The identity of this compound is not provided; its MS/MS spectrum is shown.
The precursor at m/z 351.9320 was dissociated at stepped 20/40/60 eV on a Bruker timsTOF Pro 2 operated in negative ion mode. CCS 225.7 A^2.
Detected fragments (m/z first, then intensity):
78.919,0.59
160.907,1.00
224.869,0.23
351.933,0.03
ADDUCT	[M-H]-
FRAGMENTS	224.869 C4H2BrO2S2-; 160.907 C4H2BrS-; 78.919 Br-
DIAGNOSTIC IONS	78.919 = bromide
FORMULA	C10H12BrNO4S2
RDBE	5
NAME	rac-(2R,5R)-1-[(3-bromothiophen-2-yl)sulfonyl]-5-methylpyrrolidine-2-carboxylic acid
SMILES	CC1CCC(C(=O)O)N1S(=O)(=O)c1sccc1Br
